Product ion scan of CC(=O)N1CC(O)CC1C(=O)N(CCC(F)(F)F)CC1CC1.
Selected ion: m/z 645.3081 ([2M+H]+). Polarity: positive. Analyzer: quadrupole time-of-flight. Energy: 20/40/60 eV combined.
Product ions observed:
**High (above 30% of base peak)** 86.059 [C4H8NO+],128.072 [C6H10NO2+],156.066 [C7H10NO3+]
